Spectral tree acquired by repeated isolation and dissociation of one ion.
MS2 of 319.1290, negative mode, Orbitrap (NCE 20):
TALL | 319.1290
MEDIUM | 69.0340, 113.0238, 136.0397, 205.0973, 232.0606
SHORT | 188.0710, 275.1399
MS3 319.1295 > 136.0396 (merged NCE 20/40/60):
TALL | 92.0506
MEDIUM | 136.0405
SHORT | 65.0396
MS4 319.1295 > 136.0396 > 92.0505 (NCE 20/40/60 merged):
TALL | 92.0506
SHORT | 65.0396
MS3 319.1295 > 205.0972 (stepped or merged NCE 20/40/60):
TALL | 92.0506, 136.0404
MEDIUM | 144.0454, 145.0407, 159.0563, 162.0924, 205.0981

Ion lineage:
C16H19N2O5- -(C5H6O3)-> C11H13N2O2-
How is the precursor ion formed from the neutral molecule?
[M-H]-
MolecularFormula:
C16H20N2O5
Structure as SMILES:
O=C(O)CCCC(=O)Nc1ccccc1C(=O)N1CCOCC1
